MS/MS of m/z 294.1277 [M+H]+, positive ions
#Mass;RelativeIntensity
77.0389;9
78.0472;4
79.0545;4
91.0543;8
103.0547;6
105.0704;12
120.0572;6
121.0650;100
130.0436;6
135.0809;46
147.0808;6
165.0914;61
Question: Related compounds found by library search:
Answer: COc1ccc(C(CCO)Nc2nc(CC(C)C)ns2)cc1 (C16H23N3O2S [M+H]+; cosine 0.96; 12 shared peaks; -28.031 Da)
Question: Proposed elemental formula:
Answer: C14H19N3O2S
Question: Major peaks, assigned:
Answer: 165.0914 C10H13O2+; 135.0809 C9H11O+; 121.0650 C8H9O+
Question: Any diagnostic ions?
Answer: 91.0543 = benzyl/tropylium, 77.0389 = phenyl
Question: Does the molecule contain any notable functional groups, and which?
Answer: alcohol; methoxy; benzene ring
Question: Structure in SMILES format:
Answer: CCc1nsc(NC(CCO)c2ccc(OC)cc2)n1
Question: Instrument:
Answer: Bruker timsTOF Pro 2
Question: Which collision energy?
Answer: 20/40/60 eV combined
Question: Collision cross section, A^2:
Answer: 166.8
